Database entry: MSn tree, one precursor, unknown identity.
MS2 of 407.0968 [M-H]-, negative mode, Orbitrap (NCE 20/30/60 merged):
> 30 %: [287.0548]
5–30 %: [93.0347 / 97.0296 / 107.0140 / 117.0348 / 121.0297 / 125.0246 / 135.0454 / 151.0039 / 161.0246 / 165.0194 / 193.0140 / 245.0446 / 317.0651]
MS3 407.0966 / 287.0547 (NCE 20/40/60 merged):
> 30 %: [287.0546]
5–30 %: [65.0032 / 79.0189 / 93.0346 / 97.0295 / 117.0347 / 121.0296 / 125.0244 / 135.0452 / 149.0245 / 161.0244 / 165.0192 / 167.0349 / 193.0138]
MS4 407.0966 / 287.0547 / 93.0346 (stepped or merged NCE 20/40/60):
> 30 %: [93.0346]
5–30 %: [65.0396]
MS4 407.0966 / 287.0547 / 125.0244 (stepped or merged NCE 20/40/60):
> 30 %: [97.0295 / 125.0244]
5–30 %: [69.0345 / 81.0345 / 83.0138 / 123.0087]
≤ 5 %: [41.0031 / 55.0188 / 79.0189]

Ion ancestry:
C19H19O10-, minus C4H8O4 gives C15H11O6-, minus C9H6O5 gives C6H5O-
C19H19O10-, minus C4H8O4 gives C15H11O6-, minus C9H6O3 gives C6H5O3-
Question: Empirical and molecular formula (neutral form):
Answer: C19H20O10
Question: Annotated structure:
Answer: O=C(c1ccc(O)cc1)c1c(O)cc(O)c(C2OC(CO)C(O)C(O)C2O)c1O
Question: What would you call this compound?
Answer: Iriflophenone 3-C-glucoside
Question: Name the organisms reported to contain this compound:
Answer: Aquilaria sinensis
